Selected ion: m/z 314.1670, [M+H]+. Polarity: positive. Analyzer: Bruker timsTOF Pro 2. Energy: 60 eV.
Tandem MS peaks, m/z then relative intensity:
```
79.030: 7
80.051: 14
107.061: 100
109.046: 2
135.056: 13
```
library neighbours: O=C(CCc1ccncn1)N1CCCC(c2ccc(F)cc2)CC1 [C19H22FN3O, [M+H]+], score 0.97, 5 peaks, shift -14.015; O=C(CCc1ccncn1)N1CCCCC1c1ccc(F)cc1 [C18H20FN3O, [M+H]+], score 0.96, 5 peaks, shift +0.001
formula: C18H20FN3O
fragments: 135.056 C7H7N2O+
name: 1-{3-[(4-fluorophenyl)methyl]pyrrolidin-1-yl}-3-(pyrimidin-4-yl)propan-1-one
smiles: O=C(CCc1ccncn1)N1CCC(Cc2ccc(F)cc2)C1
